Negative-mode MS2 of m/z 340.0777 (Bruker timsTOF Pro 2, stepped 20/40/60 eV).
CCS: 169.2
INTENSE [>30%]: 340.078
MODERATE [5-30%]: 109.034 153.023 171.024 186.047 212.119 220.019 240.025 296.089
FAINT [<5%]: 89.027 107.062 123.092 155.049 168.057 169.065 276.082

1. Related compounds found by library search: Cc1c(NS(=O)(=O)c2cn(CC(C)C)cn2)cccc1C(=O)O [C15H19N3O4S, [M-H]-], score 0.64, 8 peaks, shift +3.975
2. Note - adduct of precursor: [M-H]-
3. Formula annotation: C14H16FN3O4S
4. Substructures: carboxylic acid, aniline nitrogen, sulfonamide, benzene ring, imidazole, aryl fluoride
5. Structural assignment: N(c1ccc(C(=O)O)cc1F)S(=O)(=O)c1cn(CC(C)C)cn1
6. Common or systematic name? 3-fluoro-4-[1-(2-methylpropyl)-1H-imidazole-4-sulfonamido]benzoic acid
